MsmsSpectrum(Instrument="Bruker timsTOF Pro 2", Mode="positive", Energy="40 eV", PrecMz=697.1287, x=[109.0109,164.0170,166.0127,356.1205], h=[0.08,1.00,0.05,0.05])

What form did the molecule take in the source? [2M+H]+
If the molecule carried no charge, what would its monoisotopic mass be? 348.0602
What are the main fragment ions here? 164.0170 C8H6NOS+; 109.0109 C6H5S+
Which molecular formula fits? C16H16N2O3S2
Calc. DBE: 10
Record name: 4-methanesulfonyl-2-methyl-N-{[5-(thiophen-2-yl)-1,3-oxazol-2-yl]methyl}aniline
Suggested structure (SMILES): Cc1cc(S(C)(=O)=O)ccc1NCc1ncc(-c2cccs2)o1
